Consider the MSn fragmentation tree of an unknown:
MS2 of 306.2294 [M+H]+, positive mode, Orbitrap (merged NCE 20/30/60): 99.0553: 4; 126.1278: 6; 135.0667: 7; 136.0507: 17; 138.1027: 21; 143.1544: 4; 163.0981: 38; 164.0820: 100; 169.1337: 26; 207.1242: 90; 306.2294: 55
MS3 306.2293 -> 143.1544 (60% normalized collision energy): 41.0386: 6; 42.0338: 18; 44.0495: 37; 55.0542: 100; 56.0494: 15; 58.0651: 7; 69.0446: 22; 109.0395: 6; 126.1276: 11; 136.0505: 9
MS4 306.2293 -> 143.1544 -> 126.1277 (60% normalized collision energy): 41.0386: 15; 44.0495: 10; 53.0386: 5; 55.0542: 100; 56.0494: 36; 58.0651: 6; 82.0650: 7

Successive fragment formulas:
C16H28N5O+ -(C8H9N3O)-> C8H19N2+ -(H3N)-> C8H16N+
FORMULA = C16H27N5O
SMILES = Cc1nn2c(c1C(=O)NCCN1CCCC(C)C1)NCCC2
